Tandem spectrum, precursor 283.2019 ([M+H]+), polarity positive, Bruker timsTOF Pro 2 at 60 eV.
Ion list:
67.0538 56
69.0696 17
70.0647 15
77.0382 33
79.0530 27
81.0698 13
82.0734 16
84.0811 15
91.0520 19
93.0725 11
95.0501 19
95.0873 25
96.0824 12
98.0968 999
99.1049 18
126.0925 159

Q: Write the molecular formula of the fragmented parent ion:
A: C15H27N2O3+
Q: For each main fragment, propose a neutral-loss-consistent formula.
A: 126.0925 C7H12NO+; 98.0968 C6H12N+; 77.0382 C6H5+; 67.0538 C5H7+
Q: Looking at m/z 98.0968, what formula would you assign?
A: C6H12N+
Q: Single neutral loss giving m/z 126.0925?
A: C8H15NO2
Q: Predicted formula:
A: C15H26N2O3
Q: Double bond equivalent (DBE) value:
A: 4
Q: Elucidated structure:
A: C1(CNC(=O)CN2CCCCCC2=O)CCCCC1O
